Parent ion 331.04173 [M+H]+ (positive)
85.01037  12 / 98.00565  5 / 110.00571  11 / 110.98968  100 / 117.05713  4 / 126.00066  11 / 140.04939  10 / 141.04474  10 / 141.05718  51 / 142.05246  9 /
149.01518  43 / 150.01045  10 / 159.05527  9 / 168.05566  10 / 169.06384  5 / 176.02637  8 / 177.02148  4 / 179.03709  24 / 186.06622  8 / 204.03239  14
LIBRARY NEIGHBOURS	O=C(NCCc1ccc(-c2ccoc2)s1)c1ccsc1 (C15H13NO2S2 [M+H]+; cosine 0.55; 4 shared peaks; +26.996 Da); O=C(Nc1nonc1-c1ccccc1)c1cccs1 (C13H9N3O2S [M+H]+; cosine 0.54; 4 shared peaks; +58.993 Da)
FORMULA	C15H11ClN4OS
RDBE	12
GROUPS	amide; benzene ring; thiophene; pyrazole; aryl chloride
SMILES	C(=O)(NN=Cc1cn[nH]c1-c1ccc(Cl)cc1)c1cccs1
INSTRUMENT	Orbitrap ID-X
COLLISION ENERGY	NCE 60%
